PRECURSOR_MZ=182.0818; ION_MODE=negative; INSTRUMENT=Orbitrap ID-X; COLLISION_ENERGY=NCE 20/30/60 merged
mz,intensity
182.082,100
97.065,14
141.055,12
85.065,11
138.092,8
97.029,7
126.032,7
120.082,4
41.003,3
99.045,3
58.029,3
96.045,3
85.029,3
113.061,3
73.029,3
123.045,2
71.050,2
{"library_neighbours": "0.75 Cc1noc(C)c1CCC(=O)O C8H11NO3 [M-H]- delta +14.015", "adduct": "[M-H]-", "formula": "C9H13NO3", "precursor_ion": "C9H12NO3-", "fragments": "138.092 C8H12NO-; 120.082 C8H10N-; 41.003 C2HO-", "smiles": "Cc1noc(C)c1CC(C)C(=O)O"}
